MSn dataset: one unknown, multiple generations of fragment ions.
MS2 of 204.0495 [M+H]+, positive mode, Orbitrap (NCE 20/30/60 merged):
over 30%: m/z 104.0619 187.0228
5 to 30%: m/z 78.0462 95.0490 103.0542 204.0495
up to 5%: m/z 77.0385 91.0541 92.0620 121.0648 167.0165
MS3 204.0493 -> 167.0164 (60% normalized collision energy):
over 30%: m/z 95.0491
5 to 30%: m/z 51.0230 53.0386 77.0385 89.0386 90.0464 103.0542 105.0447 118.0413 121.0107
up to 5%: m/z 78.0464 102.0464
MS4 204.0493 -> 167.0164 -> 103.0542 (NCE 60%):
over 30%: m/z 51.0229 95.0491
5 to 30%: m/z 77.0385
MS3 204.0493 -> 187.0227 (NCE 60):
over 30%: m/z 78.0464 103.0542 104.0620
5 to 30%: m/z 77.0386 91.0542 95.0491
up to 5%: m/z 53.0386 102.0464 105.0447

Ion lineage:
C8H11FNO2S+ -(FH4N)-> C8H7O2S+ -(O2S)-> C8H7+
C8H11FNO2S+ -(H3N)-> C8H8FO2S+
Top-ranked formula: C8H10FNO2S
Chemical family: Benzene and substituted derivatives / Phenethylamines
Assigned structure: NCCc1ccc(S(=O)(=O)F)cc1
